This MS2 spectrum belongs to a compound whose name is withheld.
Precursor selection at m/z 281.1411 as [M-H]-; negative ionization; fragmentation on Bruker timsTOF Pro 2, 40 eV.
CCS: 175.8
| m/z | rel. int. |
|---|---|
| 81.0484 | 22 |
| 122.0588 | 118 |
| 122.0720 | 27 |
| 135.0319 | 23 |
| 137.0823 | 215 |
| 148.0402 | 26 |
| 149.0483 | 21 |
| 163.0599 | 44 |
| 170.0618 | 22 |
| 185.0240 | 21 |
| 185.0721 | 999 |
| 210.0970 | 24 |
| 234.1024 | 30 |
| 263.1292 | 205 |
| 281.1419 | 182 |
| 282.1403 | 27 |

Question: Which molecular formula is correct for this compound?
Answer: C16H18N4O
Question: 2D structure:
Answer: Cn1c(NC(=O)c2cccc3c2CCC3)nnc1C1CC1
